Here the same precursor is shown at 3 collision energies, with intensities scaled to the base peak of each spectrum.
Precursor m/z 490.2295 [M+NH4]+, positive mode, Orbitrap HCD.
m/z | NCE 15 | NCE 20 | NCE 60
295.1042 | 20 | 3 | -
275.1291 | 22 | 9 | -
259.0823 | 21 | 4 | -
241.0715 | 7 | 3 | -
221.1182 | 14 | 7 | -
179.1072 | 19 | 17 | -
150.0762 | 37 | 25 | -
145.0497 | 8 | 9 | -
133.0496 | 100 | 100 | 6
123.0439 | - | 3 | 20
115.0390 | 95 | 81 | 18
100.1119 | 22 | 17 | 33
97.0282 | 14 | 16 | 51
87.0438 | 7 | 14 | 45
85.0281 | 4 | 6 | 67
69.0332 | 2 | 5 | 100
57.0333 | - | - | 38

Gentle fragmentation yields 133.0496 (C5H9O4+) as the main ion, while stronger fragmentation makes 69.0332 (C4H5O+) the main ion.
Molecular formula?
C22H32O11
Tentative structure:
CC(C)=CCc1cc(OC2OC(COC3OCC(O)(CO)C3O)C(O)C(O)C2O)ccc1O
